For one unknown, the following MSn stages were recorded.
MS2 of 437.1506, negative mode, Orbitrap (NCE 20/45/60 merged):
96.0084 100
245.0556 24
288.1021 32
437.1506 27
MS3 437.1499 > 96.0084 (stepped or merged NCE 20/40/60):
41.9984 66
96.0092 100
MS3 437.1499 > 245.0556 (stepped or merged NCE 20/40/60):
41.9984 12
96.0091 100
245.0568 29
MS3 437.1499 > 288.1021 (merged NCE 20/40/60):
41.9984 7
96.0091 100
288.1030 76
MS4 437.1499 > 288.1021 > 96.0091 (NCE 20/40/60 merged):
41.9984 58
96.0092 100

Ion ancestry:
C27H21N2O4- -(C23H19NO2)-> C4H2NO2-
C27H21N2O4- -(C15H12)-> C12H9N2O4-
C27H21N2O4- -(C8H7NO2)-> C19H14NO2- -(C15H12)-> C4H2NO2-
- Ion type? [M-H]-
- MolecularFormula: C27H22N2O4
- Output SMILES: O(C)c1ccc(C(=O)NN2C(=O)C3C4c5ccccc5C(C)(c5ccccc54)C3C2=O)cc1
